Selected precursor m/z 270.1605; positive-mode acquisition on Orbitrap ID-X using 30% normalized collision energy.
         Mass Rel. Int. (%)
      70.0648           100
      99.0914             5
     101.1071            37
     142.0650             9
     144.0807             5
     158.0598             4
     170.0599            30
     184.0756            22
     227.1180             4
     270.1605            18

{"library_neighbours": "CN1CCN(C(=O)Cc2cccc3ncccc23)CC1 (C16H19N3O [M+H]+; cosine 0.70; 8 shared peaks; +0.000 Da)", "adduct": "[M+H]+", "neutral_mass": "269.1528", "candidate_formulas": "C16H19N3O (+1.5 ppm), C13H20FN3O2 (-2.7 ppm), C8H23N5O3S (+3.9 ppm), C14H24NO2P (-4.6 ppm); 5 CHNOPSFCl formulas within 5 ppm", "formula": "C16H19N3O", "precursor_ion": "C16H20N3O+", "smiles": "c1ccc2c(c1)CCC2Cc1nc(C2CCCN2)no1"}
